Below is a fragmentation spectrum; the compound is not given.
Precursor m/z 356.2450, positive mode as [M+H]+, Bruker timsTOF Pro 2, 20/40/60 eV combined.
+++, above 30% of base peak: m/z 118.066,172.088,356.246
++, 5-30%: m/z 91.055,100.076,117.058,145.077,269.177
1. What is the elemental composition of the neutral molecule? C20H29N5O
2. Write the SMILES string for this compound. Cc1cc(CN2CCCC(CN3CCOCC3)C2)ccc1-n1cncn1
